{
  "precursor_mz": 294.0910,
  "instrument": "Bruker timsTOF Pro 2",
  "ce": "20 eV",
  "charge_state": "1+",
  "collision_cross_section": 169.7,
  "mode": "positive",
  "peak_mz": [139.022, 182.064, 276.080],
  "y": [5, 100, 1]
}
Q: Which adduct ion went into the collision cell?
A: [M+H]+
Q: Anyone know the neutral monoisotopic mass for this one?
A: 293.0834
Q: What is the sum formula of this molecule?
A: C13H15N3O3S
Q: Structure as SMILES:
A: CCc1ccc(C(=O)NCCn2cnc(C(=O)O)c2)s1
Q: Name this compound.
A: 1-{2-[(5-ethylthiophen-2-yl)formamido]ethyl}-1H-imidazole-4-carboxylic acid
